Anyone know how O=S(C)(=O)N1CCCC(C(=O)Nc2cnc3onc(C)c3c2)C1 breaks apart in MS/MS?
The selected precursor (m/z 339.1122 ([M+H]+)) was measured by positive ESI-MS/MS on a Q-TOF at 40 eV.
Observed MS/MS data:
MZ: [81.0446,82.0650,83.0728,84.0807,108.0117,109.0402,110.0603,149.0586,150.0667,162.0588,164.0548,176.0461,204.0771]
intensity: [2,6,9,100,17,4,4,7,35,53,3,11,6]
ion: [null,"C5H8N+","C5H9N+","C5H10N+","C2H6NO2S+",null,"C6H8NO+",null,"C7H8N3O+","C6H12NO2S+",null,"C8H6N3O2+","C10H10N3O2+"]
